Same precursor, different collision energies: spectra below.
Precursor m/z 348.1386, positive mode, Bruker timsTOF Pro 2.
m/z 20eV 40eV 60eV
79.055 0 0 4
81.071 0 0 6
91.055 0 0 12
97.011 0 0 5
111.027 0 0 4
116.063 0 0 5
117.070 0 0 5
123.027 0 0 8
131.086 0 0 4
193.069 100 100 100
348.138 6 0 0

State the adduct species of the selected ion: [M+H]+. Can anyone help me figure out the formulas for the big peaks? 193.069 C11H13OS+. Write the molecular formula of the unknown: C17H21N3O3S. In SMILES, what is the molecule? O=C(c1csc(C2CCCCC2)c1)N1CCOCC1c1ncon1.
